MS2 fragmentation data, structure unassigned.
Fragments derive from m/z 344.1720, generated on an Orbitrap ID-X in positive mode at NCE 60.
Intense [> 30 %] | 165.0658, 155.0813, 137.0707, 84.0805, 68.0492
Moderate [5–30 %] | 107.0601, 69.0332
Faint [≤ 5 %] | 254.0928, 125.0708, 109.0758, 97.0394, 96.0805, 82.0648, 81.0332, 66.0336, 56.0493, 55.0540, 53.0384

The [M+H]+ assignment implies a neutral mass of 344.1720 - 1.0073 = 343.1647 Da.
5 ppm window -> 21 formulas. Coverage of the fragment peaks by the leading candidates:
C17H21N5O3 +0.8 ppm, 100%
C14H22FN5O4 -2.5 ppm, 100%
C12H22ClN9O +3.3 ppm, 100%
Result: C17H21N5O3 (+0.8 ppm, RDBE 10). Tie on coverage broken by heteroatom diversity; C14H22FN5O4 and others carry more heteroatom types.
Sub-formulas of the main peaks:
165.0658 C8H9N2O2+, loss of C9H13N3O
137.0707 C7H9N2O+, loss of C10H13N3O2
107.0601 C6H7N2+, loss of C11H15N3O3
97.0394 C4H5N2O+, loss of C13H17N3O2
84.0805 C5H10N+, loss of C12H12N4O3; tetrahydropyridinium (piperidine type)
69.0332 C4H5O+, loss of C13H17N5O2
68.0492 C4H6N+, loss of C13H16N4O3
56.0493 C3H6N+, loss of C14H16N4O3
Output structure Cc1ncn(CC(=O)N2CCCC(Oc3ncccn3)C2)c(=O)c1C, formula C17H21N5O3.
Stereo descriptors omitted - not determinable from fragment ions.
